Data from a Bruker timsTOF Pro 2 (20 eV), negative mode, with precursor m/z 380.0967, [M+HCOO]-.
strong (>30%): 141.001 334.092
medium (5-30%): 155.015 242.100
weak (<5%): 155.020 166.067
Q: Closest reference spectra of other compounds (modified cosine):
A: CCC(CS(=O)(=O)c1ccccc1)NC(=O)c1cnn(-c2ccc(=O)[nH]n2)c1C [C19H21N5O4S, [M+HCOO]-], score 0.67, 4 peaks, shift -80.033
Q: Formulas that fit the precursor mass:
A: C17H18FNO3S (-1.9 ppm), C11H17F4NO6 (-2.1 ppm), C9H20ClF2N5O2S (-2.8 ppm), C12H24ClF2NOS2 (+8.7 ppm), C13H18FNO8 (-9.4 ppm); 76 CHNOPSFCl formulas within 10 ppm
Q: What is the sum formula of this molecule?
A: C17H18FNO3S
Q: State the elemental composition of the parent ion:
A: C18H19FNO5S-
Q: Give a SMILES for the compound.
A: O=C(CCc1cccc(F)c1)NCCS(=O)(=O)c1ccccc1
